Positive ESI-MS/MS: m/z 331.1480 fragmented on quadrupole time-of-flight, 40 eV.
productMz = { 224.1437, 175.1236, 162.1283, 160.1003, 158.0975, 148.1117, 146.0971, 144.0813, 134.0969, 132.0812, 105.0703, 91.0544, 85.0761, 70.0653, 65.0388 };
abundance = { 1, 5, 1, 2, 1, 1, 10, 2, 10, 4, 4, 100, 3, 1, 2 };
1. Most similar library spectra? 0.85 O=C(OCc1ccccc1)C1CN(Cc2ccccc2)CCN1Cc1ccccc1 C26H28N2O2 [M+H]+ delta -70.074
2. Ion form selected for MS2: [M+H]+
3. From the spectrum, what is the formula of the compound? C18H22N2O2S
4. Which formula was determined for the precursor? C18H23N2O2S+
5. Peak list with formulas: 175.1236 C11H15N2+, 146.0971 C10H12N+, 134.0969 C9H12N+, 105.0703 C8H9+, 91.0544 C7H7+
6. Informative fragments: 91.0544 = benzyl/tropylium
7. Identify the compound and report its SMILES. CN1CCN(S(=O)(=O)Cc2ccccc2)C(c2ccccc2)C1
